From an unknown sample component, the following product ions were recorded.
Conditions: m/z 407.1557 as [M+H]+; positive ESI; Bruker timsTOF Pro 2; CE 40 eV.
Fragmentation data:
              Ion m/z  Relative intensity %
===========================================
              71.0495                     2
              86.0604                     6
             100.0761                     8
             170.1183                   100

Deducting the [M+H]+ adduct from the precursor gives 407.1557 - 1.0073 = 406.1484 Da.
Of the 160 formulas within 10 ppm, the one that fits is C19H23FN4O3S (+2.3 ppm, RDBE 10).
Product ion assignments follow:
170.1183 C9H16NO2+, loss of C10H8FN3OS
100.0761 C5H10NO+, loss of C14H14FN3O2S; methylene-morpholinium
86.0604 C4H8NO+, loss of C15H16FN3O2S
Here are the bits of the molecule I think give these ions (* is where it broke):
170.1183 *CN1CCOC2(CCCOC2)C1
Conclusion: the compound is O=C(NCc1ccc(F)cc1)c1nnc(CN2CCOC3(CCCOC3)C2)s1, formula C19H23FN4O3S.
